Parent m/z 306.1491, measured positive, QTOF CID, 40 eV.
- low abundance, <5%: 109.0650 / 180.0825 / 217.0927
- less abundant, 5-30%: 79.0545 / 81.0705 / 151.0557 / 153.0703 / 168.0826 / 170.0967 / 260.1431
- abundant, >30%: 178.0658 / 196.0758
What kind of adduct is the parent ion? [M+H-H2O]+. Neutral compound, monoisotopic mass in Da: 323.1521. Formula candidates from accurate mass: C20H21NO3 (+0.8 ppm), C12H25N3O5S (+2.8 ppm), C10H19F6N5 (-6.4 ppm); 34 CHNOPSFCl formulas within 10 ppm. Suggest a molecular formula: C20H21NO3. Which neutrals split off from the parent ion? CH2O2 (formic acid (or H2O + CO)) to 260.1431. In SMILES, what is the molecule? O=C(O)C1CCCCC1C(=O)Nc1ccccc1-c1ccccc1.
